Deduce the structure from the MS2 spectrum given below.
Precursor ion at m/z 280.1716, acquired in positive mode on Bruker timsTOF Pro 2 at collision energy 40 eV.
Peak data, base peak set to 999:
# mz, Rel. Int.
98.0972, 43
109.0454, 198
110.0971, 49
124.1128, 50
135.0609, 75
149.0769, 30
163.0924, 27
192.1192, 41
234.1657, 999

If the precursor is [M+H]+, then M = 280.1716 - 1.0073 = 279.1643 Da.
Formula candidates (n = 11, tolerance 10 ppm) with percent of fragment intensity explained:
C16H22FNO2 +3.1 ppm, 100%
C9H19F2N7O +8.6 ppm, 16%
C13H26FNO2S -9.0 ppm, 75%
C11H20F3N5 -9.9 ppm, 78%
Fragment-based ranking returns C16H22FNO2; error = +3.1 ppm, RDBE = 6.
Interpretation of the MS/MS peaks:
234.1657 C15H21FN+, loss of formic acid (or H2O + CO) (CH2O2)
135.0609 C9H8F+, loss of C7H15NO2
124.1128 C8H14N+, loss of C8H9FO2
110.0971 C7H12N+, loss of C9H11FO2
109.0454 C7H6F+, loss of C9H17NO2; fluorobenzyl
Substructure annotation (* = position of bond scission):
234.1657 *C(CC)N1CCC(Cc2cccc(F)c2)CC1
124.1128 *C1CCN(C(*)CC)CC1
109.0454 *Cc1cccc(F)c1
It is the C16H22FNO2 compound drawn as OC(=O)C(CC)N1CCC(Cc2cccc(F)c2)CC1.
